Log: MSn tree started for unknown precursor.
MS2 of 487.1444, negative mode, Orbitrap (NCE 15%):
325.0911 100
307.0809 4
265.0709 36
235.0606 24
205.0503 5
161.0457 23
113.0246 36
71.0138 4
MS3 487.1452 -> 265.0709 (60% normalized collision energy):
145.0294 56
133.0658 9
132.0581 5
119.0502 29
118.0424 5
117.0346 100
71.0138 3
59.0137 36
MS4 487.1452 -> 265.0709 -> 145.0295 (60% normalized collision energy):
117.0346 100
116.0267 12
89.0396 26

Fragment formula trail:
C21H27O13- -(C8H14O7)-> C13H13O6- -(C4H8O4)-> C9H5O2-
1. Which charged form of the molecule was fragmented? [M-H]-
2. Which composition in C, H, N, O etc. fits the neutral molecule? C21H28O13
3. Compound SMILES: O=C(C=Cc1ccc(O)cc1)OCC1OC(O)C(OC2OC(CO)C(O)C(O)C2O)C(O)C1O
